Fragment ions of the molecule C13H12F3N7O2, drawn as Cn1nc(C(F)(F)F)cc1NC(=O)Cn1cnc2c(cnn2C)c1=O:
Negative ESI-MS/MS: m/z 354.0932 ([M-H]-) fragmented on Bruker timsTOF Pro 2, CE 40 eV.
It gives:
mz,intensity,formula
149.0469,100,C6H5N4O-
163.0629,10,C7H7N4O-
164.0440,8,C5H5F3N3-
354.0932,4,C13H11F3N7O2-
79.0300,3,C4H3N2-
134.0233,2,
106.0419,2,
